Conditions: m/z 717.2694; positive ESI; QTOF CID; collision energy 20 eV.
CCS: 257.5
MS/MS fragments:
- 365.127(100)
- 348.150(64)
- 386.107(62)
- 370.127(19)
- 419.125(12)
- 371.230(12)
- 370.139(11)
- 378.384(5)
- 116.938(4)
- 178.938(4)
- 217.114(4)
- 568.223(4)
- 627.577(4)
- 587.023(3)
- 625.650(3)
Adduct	[2M+Na]+
Formula	C18H22ClN3O2
Rdbe	9
